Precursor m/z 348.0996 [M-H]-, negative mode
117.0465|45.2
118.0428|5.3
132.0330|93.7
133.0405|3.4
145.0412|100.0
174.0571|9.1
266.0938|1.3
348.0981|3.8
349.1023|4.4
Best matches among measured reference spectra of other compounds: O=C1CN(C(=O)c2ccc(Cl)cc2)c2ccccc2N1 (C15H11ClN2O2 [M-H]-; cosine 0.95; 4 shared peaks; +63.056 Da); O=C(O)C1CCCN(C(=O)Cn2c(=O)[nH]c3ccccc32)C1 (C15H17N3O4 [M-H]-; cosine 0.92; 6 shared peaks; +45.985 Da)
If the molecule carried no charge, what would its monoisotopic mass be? 349.1063
Possible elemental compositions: C12H15N9O2S (-0.2 ppm), C19H15N3O4 (+1.8 ppm), C17H20FN3S2 (-4.0 ppm), C9H13F6N7O (-4.9 ppm), C15H21ClFNO5 (-6.7 ppm); 85 CHNOPSFCl formulas within 10 ppm
What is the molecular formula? C19H15N3O4
Key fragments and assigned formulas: 174.0571 C10H8NO2-; 145.0412 C8H5N2O-; 133.0405 C7H5N2O-; 132.0330 C7H4N2O-; 117.0465 C7H5N2-
What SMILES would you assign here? O=C1CN(C(=O)c2ccc(N3C(=O)CCC3=O)cc2)c2ccccc2N1
Instrument: Bruker timsTOF Pro 2
Energy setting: 40 eV
Collision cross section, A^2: 189.3
